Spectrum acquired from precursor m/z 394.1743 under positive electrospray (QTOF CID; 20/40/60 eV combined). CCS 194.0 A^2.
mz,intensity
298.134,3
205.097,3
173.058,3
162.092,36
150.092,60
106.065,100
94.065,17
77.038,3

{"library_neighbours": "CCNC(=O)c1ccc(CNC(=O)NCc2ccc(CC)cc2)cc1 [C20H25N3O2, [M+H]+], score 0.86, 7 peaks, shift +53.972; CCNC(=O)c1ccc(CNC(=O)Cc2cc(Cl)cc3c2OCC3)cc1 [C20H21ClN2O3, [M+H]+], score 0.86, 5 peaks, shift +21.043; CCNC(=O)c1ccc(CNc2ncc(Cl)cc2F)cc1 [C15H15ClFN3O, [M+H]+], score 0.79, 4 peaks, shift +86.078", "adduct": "[M+H]+", "candidate_formulas": "C15H28FN5O2S2 (+0.5 ppm), C20H22F3N3O2 (+1.6 ppm), C18H30F2NO2PS (-8.3 ppm), C18H30ClFNO3P (+8.7 ppm); 99 CHNOPSFCl formulas within 10 ppm", "formula": "C20H22F3N3O2", "smiles": "c1cc(CNC(=O)NC(C)c2ccc(C(F)(F)F)cc2)ccc1C(=O)NCC"}
